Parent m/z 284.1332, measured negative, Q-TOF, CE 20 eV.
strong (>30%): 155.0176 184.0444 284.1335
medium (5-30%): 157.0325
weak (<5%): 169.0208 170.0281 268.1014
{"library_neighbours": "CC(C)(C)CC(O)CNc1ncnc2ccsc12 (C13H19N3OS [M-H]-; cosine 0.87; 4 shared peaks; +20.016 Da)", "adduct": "[M-H]-", "neutral_mass": "285.1399", "formula": "C14H23NO3S", "smiles": "O=S(C)(=O)c1ccc(NCC(C)(O)C(C)CC)cc1"}
